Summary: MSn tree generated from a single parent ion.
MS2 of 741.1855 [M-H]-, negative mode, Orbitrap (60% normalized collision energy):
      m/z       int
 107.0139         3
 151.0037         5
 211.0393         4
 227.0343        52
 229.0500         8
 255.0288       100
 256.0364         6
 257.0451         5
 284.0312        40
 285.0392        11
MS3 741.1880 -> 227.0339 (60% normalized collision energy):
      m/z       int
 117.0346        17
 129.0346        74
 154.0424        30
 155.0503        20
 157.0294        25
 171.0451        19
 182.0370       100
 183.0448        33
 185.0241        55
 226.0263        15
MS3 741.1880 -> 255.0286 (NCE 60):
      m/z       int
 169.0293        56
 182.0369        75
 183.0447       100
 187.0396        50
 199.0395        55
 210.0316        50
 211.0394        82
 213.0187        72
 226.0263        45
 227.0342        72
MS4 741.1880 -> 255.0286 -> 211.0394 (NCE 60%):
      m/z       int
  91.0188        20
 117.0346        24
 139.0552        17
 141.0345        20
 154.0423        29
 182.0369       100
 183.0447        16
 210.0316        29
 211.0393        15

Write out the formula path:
C32H37O20- -(C18H30O15)-> C14H7O5- -(CO2)-> C13H7O3-
1. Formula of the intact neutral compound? C32H38O20
2. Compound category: Flavonoids / Flavonoid glycosides
3. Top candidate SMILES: O=c1c(OC2OC(CO)C(O)C(OC3OC(CO)C(O)C(O)C3OC3OCC(O)C(O)C3O)C2O)c(-c2ccc(O)cc2)oc2cc(O)cc(O)c12
